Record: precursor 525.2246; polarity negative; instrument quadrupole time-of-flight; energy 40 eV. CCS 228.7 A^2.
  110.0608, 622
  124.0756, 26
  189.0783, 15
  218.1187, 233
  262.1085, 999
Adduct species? [2M-H]-
Determine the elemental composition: C14H17NO4
Major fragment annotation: 262.1085 C14H16NO4-; 218.1187 C13H16NO2-; 110.0608 C6H8NO-
Propose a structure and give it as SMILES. Cc1oc(CNC(=O)C2CC=CCC2)cc1C(=O)O
